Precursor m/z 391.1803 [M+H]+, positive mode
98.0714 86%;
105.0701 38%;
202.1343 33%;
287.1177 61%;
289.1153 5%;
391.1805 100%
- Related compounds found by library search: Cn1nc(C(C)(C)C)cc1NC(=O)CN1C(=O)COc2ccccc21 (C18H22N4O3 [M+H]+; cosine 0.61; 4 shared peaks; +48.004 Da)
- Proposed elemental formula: C19H26N4O3S
- Peak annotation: 202.1343 C12H16N3+; 105.0701 C8H9+; 98.0714 C4H8N3+
- Output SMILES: Cc1cn(C(C)c2ccccc2)nc1NC(=O)NCC1CCS(=O)(=O)CC1
- Instrument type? Bruker timsTOF Pro 2
- Collision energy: 20 eV
- Collision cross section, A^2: 196.8
